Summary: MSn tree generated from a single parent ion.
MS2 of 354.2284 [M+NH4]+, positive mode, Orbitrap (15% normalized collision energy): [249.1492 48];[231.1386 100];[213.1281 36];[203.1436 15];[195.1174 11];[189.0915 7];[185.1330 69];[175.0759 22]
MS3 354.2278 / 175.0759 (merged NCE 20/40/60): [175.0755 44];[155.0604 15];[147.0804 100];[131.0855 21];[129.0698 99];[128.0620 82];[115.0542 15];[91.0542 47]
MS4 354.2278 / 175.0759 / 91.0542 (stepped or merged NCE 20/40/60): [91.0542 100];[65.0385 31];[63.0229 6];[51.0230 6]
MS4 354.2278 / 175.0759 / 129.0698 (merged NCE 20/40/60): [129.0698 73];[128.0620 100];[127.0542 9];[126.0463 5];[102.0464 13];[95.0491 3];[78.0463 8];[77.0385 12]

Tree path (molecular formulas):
C19H32NO5+, minus C8H21NO3 gives C11H11O2+, minus C4H4O2 gives C7H7+
C19H32NO5+, minus C8H21NO3 gives C11H11O2+, minus CH2O2 gives C10H9+
Q: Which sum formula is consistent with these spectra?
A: C19H28O5
Q: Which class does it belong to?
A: Lipids and lipid-like molecules > Prenol lipids > Terpene lactones
Q: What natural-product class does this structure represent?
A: Terpenoids; Sesquiterpenoids
Q: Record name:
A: 6-O-Isobutyrylbritannilactone
Q: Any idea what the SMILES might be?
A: C=C1C(=O)OC2CC(C)=C(C(C)CCCO)C(OC(=O)C(C)C)C12
Q: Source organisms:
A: Pentanema britannicum, Inula japonica
